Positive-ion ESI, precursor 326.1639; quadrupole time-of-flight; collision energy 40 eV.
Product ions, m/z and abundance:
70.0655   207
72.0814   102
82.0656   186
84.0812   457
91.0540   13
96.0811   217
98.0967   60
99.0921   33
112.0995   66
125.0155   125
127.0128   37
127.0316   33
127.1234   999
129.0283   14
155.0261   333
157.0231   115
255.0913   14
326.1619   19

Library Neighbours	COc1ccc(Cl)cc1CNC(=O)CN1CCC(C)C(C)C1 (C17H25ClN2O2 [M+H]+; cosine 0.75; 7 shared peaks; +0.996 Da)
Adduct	[M+H]+
Formula	C16H24ClN3O2
Fragments	155.0261 C8H8ClO+, 127.1234 C7H15N2+, 96.0811 C6H10N+, 84.0812 C5H10N+, 70.0655 C4H8N+
Diagnostic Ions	125.0155 = chlorobenzyl
Groups	amide; methoxy; tertiary amine; benzene ring; aryl chloride
Name	N-[(5-chloro-2-methoxyphenyl)methyl]-2-(4-methyl-1,4-diazepan-1-yl)acetamide
Smiles	COc1ccc(Cl)cc1CNC(=O)CN1CCCN(C)CC1
